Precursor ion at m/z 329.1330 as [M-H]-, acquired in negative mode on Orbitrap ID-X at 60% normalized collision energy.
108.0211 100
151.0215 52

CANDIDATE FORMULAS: C18H22N2O2S (+0.2 ppm), C16H16F2N6 (-0.5 ppm), C16H24FO4P (+2.0 ppm), C13H17F3N6O (-4.0 ppm), C16H27O3PS (-4.8 ppm); 30 CHNOPSFCl formulas within 5 ppm
FORMULA: C18H22N2O2S
SMILES: CN(C)c1cccc(C(=O)NCC2(O)CCCc3sccc32)c1
